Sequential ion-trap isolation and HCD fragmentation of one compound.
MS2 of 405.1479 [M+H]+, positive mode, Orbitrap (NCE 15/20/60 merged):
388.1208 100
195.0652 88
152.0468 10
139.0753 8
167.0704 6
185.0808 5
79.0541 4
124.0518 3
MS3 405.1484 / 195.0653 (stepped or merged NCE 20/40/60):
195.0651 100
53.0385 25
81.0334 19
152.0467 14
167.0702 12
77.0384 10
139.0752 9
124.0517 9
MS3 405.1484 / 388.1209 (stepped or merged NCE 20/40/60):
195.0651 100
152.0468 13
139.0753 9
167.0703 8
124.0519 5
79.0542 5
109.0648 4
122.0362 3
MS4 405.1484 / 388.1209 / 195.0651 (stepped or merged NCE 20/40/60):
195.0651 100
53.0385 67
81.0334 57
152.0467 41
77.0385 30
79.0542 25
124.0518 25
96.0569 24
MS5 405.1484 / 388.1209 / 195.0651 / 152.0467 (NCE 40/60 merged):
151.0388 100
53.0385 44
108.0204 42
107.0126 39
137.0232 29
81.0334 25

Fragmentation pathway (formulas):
C20H25N2O5S+, minus C10H14N2OS gives C10H11O4+
C20H25N2O5S+, minus H3N gives C20H22NO5S+, minus C10H11NOS gives C10H11O4+, minus C2H3O gives C8H8O3+
- Chemical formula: C20H24N2O5S
- Connectivity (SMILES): COc1cc(C(=O)Nc2sc3c(c2C(N)=O)CCCCC3)cc(OC)c1OC
